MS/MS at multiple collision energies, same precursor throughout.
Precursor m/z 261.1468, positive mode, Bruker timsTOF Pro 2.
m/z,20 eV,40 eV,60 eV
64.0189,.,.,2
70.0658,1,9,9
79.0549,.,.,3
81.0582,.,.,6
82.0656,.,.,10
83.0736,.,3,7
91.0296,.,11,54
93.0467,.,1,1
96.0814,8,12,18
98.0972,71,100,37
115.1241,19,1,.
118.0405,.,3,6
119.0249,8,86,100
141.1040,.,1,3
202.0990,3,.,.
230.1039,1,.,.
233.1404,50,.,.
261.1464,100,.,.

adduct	[M+H]+
formula	C12H16N6O
smiles	CN1CCC(NC(=O)c2ccc3[nH]nnc3n2)CC1
name	N-(1-methylpiperidin-4-yl)-1H-[1,2,3]triazolo[4,5-b]pyridine-5-carboxamide
